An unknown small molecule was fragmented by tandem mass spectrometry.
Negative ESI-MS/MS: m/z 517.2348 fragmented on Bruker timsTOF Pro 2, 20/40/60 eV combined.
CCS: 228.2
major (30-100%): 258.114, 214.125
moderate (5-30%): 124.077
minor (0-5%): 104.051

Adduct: [2M-H]-
Formula: C15H17NO3
Smiles: O=C(O)c1cccc(CNC(=O)C2CC2C2CC2)c1
